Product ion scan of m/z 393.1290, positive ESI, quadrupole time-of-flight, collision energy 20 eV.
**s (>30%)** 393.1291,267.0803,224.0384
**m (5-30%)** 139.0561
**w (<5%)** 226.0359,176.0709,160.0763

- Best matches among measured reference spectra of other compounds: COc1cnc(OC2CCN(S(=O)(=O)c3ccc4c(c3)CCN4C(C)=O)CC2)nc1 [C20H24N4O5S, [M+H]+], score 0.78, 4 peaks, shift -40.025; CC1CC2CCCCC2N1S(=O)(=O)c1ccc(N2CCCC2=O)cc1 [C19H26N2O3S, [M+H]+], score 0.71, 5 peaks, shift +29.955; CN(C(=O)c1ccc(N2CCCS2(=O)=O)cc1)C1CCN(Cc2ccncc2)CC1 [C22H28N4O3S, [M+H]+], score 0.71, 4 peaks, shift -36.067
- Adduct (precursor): [M+H]+
- Candidate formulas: C24H18F2O3 (-1.7 ppm), C19H21FN2O4S (+2.8 ppm), C14H28Cl2FN2O3P (+4.7 ppm); 160 CHNOPSFCl formulas within 10 ppm
- Which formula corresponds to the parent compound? C19H21FN2O4S
- Molecular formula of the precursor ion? C19H22FN2O4S+
- Fragment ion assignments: 267.0803 C12H15N2O3S+; 139.0561 C8H8FO+
- Annotated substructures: lactam, methoxy, sulfonamide, benzene ring, aryl fluoride
- Resolved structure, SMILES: COc1ccc(CN(C)S(=O)(=O)c2ccc(N3CCCC3=O)cc2)cc1F
